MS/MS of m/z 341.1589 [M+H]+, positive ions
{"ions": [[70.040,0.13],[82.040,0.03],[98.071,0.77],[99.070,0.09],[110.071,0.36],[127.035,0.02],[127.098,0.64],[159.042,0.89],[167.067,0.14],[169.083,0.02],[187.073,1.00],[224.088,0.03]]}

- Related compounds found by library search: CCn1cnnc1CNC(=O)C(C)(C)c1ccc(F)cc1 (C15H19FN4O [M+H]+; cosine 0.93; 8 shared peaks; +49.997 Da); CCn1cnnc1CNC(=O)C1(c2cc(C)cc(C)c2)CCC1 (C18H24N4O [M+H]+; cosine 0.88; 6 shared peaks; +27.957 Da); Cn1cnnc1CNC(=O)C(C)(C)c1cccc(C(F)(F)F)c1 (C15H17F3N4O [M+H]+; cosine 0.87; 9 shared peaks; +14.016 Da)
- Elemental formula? C16H19F3N4O
- Translate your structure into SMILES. CCn1cnnc1CNC(=O)C(C)(C)c1cccc(C(F)(F)F)c1
- Which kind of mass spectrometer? Bruker timsTOF Pro 2
- Which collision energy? 40 eV
- CCS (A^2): 175.2
